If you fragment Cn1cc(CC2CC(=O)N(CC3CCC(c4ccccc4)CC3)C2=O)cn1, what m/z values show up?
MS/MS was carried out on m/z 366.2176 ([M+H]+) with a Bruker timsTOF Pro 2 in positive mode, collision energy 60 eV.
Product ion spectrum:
149.072 4
131.086 4
121.077 5
117.070 7
115.055 4
105.070 5
95.061 100
91.054 49
67.054 3
